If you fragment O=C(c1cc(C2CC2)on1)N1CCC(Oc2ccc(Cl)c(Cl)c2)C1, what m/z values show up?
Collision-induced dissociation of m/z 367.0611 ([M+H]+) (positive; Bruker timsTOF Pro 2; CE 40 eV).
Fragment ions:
W [≤ 5 %]: 145.0651,160.9560,180.0340,229.9776 | M [5–30 %]: 69.0336,96.0444,158.9769,186.9718 | S [> 30 %]: 136.0399
CCS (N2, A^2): 183.6
